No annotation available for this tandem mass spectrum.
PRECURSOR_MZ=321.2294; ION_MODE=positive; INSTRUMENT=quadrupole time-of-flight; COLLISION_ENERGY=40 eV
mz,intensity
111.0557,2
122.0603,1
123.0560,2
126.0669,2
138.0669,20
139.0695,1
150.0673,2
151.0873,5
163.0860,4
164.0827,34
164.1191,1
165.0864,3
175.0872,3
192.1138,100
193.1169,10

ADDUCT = [M+H]+
FRAGMENTS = 192.1138 C10H14N3O+, 164.0827 C8H10N3O+, 138.0669 C6H8N3O+
FORMULA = C17H28N4O2
GROUPS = secondary amine, aniline nitrogen, piperidine
SMILES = CC1CC(NC2CCCN(c3nccn(C)c3=O)C2)CC(C)O1
